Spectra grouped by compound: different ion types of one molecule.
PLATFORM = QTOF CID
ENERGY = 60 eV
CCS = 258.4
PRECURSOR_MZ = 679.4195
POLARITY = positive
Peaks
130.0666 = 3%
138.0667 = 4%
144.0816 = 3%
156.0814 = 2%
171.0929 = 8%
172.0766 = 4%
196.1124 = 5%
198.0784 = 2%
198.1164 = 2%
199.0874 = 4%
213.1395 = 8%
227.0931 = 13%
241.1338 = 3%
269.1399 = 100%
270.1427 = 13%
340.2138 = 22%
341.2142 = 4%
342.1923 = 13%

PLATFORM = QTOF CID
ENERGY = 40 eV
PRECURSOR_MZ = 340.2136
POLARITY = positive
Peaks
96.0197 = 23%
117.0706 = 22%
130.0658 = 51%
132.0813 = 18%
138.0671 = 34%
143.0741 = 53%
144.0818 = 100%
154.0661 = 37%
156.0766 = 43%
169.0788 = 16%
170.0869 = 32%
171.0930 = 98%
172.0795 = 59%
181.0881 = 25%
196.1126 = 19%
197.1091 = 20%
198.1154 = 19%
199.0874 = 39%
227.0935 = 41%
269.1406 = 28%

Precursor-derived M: 339.2061 from 679.4195 as [2M+H]+; 339.2063 from 340.2136 as [M+H]+.
formula	C19H25N5O
fragments	from the [2M+H]+ precursor, 340.2138 C19H26N5O+, 269.1399 C15H17N4O+, 227.0931 C12H11N4O+, 213.1395 C14H17N2+, 171.0929 C11H11N2+
smiles	CC(C)n1cc(C(=O)N2CCc3c(CN4CCCC4)cccc32)nn1
